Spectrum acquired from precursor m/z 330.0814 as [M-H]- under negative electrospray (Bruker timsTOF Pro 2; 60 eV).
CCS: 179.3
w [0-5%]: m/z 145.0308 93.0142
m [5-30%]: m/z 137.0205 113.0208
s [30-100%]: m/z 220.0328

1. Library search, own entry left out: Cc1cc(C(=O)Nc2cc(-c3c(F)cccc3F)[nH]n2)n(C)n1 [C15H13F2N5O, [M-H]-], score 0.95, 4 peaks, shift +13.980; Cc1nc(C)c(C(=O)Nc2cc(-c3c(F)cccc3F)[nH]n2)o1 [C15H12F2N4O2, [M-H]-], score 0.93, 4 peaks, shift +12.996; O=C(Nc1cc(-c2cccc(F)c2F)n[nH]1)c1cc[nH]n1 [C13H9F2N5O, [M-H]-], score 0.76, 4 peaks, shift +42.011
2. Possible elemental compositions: C11H23Cl2N3O2S (-0.4 ppm), C15H11F2N5O2 (+1.8 ppm), C19H19Cl2N (-2.4 ppm), C9H22ClN5O2S2 (-5.0 ppm), C13H10F5N5 (+9.2 ppm); 69 CHNOPSFCl formulas within 10 ppm
3. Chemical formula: C15H11F2N5O2
4. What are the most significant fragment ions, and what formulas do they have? 220.0328 C10H4F2N3O-, 113.0208 C6H3F2-, 93.0142 C6H2F-
5. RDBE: 12
6. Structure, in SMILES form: Cn1nc(C(=O)Nc2cc(-c3c(F)cccc3F)[nH]n2)ccc1=O
7. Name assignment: N-[5-(2,6-difluorophenyl)-1H-pyrazol-3-yl]-1-methyl-6-oxo-1,6-dihydropyridazine-3-carboxamide
